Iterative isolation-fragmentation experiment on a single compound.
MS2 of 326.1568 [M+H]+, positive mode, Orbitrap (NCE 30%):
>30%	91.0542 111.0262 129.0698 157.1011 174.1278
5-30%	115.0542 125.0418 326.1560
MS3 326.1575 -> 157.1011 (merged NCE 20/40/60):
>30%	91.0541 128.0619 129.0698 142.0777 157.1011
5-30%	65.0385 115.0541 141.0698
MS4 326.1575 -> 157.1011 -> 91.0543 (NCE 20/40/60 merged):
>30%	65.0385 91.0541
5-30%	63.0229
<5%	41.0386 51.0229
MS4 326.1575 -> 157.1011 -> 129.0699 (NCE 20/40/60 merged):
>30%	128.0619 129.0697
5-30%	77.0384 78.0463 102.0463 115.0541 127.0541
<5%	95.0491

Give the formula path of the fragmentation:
C20H24NOS+ -(C8H11NOS)-> C12H13+ -(C5H6)-> C7H7+
C20H24NOS+ -(C8H11NOS)-> C12H13+ -(C2H4)-> C10H9+
Formula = C20H23NOS
Smiles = C1N(C(=O)CCc2sccc2C)CC12CC(c1ccccc1)C2
